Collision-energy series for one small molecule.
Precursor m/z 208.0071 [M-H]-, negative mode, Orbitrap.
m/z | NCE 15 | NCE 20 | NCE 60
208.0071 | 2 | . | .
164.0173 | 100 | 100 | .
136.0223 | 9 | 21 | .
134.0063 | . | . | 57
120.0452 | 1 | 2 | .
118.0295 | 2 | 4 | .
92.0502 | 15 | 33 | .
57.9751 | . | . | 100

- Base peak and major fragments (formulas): 164.0173 C8H6NOS-, 136.0223 C7H6NS-
- Elemental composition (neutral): C9H7NO3S
- Propose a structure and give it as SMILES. O=C(O)Cn1sc(=O)c2ccccc21
